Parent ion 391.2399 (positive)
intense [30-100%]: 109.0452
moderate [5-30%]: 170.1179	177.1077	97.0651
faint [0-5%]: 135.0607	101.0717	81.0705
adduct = [M+H]+
formula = C22H31FN2O3
fragments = 177.1077 C12H14F+, 170.1179 C9H16NO2+, 135.0607 C9H8F+, 109.0452 C7H6F+, 97.0651 C6H9O+
diagnostic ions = 109.0452 = fluorobenzyl
smiles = O=C(CN1CCOC2(CCOCC2)C1)NC(c1ccc(F)cc1)C1CCCC1
instrument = Bruker timsTOF Pro 2
collision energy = 40 eV
ccs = 202.0
